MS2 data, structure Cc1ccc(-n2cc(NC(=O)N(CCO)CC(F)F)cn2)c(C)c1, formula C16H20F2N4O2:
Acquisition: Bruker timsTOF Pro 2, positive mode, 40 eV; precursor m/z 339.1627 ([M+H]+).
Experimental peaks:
```text
105.0707	4
106.0467	3 [C4H6F2N+]
108.0625	6 [C4H8F2N+]
124.0575	11 [C4H8F2NO+]
130.0661	3
132.0812	7
134.0970	2
144.0776	26
146.0858	5
156.0686	6 [C10H8N2+]
159.0923	10
171.0904	38 [C11H11N2+]
172.0635	8
173.0959	5
186.1025	10 [C11H12N3+]
187.0873	14
188.1192	5
196.0876	5
199.0747	43
214.0980	100 [C12H12N3O+]
```
CCS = 184.6
